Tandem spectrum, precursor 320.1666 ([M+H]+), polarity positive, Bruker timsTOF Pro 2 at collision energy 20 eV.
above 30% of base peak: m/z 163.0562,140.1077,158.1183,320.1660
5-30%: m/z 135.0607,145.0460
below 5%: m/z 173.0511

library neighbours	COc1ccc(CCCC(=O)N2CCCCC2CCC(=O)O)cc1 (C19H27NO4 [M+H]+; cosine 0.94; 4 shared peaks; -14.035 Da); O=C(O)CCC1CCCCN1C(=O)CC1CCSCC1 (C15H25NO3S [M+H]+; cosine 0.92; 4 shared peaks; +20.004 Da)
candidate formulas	C15H23F2NO4 (-0.6 ppm), C13H26ClN5S (-1.3 ppm), C18H22FNO3 (+3.0 ppm), C14H21N7S (+4.4 ppm); 26 CHNOPSFCl formulas within 10 ppm
formula	C18H22FNO3
fragments	163.0562 C10H8FO+, 158.1183 C8H16NO2+, 145.0460 C10H6F+, 140.1077 C8H14NO+, 135.0607 C9H8F+
smiles	C1CCCC(CCC(=O)O)N1C(=O)C1CC1c1ccc(F)cc1
